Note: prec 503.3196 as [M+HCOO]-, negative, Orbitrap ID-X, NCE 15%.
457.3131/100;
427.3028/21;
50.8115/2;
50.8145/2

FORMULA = C21H42N6O5
NAME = LSKL, Inhibitor of Thrombospondin (TSP-1)
SMILES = CC(C)CC(N)C(=O)NC(CO)C(=O)NC(CCCCN)C(=O)NC(CC(C)C)C(N)=O
